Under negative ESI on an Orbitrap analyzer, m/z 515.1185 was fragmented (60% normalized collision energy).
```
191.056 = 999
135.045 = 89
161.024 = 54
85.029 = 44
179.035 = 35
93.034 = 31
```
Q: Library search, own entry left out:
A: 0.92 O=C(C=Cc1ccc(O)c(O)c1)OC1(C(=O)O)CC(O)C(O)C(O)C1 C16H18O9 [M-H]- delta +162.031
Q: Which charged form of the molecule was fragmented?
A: [M-H]-
Q: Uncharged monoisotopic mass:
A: 516.1268
Q: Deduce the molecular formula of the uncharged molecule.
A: C25H24O12
Q: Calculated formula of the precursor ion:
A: C25H23O12-
Q: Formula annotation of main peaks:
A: 191.056 C7H11O6-; 161.024 C9H5O3-; 135.045 C8H7O2-
Q: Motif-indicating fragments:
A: 191.056 = quinate; 179.035 = caffeate
Q: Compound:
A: Cynarin
Q: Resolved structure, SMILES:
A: O=C(C=Cc1ccc(O)c(O)c1)OC1CC(OC(=O)C=Cc2ccc(O)c(O)c2)(C(=O)O)CC(O)C1O
Q: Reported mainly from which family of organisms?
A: Asteraceae
